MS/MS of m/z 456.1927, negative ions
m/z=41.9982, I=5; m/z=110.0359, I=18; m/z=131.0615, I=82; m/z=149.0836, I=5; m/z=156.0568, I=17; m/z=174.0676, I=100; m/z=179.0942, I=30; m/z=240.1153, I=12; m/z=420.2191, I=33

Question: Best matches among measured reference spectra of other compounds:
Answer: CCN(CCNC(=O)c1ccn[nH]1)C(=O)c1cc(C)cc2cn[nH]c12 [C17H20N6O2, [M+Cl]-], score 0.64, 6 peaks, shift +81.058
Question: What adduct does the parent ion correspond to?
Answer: [M+Cl]-
Question: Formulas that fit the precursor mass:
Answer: C22H27N7O2 (+1.6 ppm), C18H32FN3O7 (+2.1 ppm), C26H31NO4 (-4.8 ppm), C21H31N3O6 (+4.8 ppm), C16H35ClF3N5S (-4.9 ppm); 43 CHNOPSFCl formulas within 5 ppm
Question: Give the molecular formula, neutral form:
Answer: C22H27N7O2
Question: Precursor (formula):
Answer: C22H27ClN7O2-
Question: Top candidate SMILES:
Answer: Cc1nc2c(C(=O)NC3CCCN(c4cc(N5CCOCC5)ncn4)C3)cccc2[nH]1
Question: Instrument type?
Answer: Orbitrap ID-X
Question: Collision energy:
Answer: NCE 60%
